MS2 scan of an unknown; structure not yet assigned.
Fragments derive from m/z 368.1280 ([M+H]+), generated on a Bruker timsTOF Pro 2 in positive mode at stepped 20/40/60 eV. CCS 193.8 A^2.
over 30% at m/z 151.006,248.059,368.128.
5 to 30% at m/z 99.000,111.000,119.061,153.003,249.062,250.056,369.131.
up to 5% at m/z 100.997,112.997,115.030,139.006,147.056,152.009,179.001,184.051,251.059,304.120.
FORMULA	C19H18ClN5O
SMILES	C(=O)(c1nc(CCC)n(-c2ccccc2Cl)n1)N1CCc2cnccc21
